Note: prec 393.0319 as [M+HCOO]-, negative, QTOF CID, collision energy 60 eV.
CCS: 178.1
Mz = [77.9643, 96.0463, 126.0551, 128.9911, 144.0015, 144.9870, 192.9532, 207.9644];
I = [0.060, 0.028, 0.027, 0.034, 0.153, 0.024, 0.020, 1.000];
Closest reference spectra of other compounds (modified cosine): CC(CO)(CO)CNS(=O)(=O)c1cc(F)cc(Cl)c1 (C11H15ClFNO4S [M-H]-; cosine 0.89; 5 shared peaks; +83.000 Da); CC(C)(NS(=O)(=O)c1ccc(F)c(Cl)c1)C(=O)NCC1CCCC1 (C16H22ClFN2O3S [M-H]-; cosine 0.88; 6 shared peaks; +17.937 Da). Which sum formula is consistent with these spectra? C13H14ClFN2O4S. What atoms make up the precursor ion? C14H15ClFN2O6S-. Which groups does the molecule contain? lactam, alcohol, sulfonamide, benzene ring, aryl fluoride, aryl chloride. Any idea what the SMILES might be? O=C1NCC(O)CC12CN(S(=O)(=O)c1ccc(F)c(Cl)c1)C2.
